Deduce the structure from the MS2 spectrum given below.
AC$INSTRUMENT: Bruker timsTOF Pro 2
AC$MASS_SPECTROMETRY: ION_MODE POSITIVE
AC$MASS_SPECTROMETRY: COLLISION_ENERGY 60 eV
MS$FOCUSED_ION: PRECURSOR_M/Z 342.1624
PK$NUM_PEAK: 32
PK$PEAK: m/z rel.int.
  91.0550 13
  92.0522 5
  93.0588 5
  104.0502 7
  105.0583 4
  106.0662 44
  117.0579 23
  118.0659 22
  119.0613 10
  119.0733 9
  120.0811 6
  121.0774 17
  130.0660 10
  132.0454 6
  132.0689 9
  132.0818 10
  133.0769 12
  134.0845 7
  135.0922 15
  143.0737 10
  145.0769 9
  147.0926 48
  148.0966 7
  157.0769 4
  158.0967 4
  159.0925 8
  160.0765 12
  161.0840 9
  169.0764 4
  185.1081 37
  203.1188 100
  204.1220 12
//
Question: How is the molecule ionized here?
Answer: [M+H]+
Question: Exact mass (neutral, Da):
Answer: 341.1540
Question: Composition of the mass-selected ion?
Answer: C19H21FN3O2+
Question: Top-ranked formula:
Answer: C19H20FN3O2
Question: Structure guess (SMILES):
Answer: CC(Nc1cccc(N2CCCC2=O)c1)C(=O)Nc1ccccc1F
